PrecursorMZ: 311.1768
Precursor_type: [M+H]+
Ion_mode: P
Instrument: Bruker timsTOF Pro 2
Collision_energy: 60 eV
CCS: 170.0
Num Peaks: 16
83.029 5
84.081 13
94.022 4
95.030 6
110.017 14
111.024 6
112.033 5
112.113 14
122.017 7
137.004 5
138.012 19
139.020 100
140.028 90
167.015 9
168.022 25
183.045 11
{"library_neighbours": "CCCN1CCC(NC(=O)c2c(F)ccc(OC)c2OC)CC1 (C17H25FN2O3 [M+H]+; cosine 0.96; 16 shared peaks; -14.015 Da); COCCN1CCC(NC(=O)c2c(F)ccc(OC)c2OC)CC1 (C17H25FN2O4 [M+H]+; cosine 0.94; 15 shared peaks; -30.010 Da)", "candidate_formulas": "C16H23FN2O3 (+0.8 ppm), C9H23FN8OS (-1.4 ppm), C12H19FN8O (+9.5 ppm); 25 CHNOPSFCl formulas within 10 ppm", "formula": "C16H23FN2O3", "diagnostic_ions": "84.081 = tetrahydropyridinium (piperidine type)", "smiles": "CCN1CCC(NC(=O)c2c(F)ccc(OC)c2OC)CC1", "name": "N-(1-ethylpiperidin-4-yl)-6-fluoro-2,3-dimethoxybenzamide"}
